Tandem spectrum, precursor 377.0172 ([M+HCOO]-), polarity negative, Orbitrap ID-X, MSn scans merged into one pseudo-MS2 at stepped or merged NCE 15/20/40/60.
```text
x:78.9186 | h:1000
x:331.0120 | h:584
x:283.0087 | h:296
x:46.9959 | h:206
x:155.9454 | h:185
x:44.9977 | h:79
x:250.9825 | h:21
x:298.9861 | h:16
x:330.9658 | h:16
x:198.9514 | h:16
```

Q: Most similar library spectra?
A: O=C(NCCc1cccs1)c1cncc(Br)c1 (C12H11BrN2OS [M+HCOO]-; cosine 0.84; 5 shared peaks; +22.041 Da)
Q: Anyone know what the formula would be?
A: C12H17BrN2O2S
Q: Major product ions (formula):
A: 331.0120 C12H16BrN2O2S-, 283.0087 C11H12BrN2O2-, 155.9454 C5H3BrN-, 78.9186 Br-, 46.9959 CH3S-
Q: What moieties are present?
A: amide; methoxy; thioether; pyridine; aryl bromide
Q: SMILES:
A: COC(CCSC)CNC(=O)c1cncc(Br)c1
